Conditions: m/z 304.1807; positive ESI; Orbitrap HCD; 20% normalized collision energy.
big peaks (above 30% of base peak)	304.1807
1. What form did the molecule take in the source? [M+H]+
2. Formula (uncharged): C20H21N3
